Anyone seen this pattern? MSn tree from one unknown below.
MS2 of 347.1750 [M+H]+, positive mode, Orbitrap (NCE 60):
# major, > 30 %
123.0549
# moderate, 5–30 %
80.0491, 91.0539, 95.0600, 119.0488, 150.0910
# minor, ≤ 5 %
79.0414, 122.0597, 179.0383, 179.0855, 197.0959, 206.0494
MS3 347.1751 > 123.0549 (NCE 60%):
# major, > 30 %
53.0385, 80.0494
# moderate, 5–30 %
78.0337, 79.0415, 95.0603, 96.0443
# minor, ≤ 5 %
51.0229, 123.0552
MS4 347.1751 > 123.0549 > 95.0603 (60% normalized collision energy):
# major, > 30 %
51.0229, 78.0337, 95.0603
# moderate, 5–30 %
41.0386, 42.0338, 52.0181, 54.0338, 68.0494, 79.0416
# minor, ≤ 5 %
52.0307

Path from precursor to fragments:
C22H23N2O2+ -(C16H16O)-> C6H7N2O+ -(CO)-> C5H7N2+
Predicted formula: C22H22N2O2. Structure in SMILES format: CCOc1ccc(C(Cc2ccccc2)NC(=O)c2ccncc2)cc1. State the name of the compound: N-[1-(4-ethoxyphenyl)-2-phenylethyl]isonicotinamide.
